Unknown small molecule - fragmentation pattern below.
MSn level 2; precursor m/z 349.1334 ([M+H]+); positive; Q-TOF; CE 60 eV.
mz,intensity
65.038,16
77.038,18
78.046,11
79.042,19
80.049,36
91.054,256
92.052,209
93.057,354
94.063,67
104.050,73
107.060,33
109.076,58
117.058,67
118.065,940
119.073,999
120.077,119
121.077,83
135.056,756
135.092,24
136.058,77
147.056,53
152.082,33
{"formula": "C16H20N4O3S", "smiles": "CC(NC(=O)NCc1cccnc1)c1ccccc1NS(C)(=O)=O"}
